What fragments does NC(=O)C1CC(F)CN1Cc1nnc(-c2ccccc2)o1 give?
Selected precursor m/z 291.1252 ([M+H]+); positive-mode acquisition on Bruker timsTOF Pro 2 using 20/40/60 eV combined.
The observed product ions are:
68.050	9
77.039	4
88.056	100
103.055	5
105.034	12
145.078	69
226.098	12
246.104	42
Ion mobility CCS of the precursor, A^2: 166.5
